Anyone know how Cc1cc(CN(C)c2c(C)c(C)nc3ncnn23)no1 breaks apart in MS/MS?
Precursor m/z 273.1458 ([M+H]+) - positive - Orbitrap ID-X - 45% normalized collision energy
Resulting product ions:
mass                  Relative intensity    Ion
96.0445               170                   C5H6NO+
108.0557              174
148.0746              471
149.0824              999                   C7H9N4+
150.0902              409
162.0903              771
163.0981              193
176.0934              502                   C8H10N5+
177.1013              296
190.1091              289                   C9H12N5+
